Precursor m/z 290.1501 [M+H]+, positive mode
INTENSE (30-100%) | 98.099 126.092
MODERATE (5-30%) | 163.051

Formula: C15H19N3O3
Fragments: 163.051 C8H7N2O2+, 126.092 C7H12NO+
Groups: amide; lactam; primary amine; benzene ring
Smiles: NC1CCCC(C(=O)Nc2ccc3c(c2)OCC(=O)N3)C1
Name: 3-amino-N-(3-oxo-3,4-dihydro-2H-1,4-benzoxazin-7-yl)cyclohexane-1-carboxamide
Instrument: Bruker timsTOF Pro 2
Collision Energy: 40 eV
Ccs: 200.8
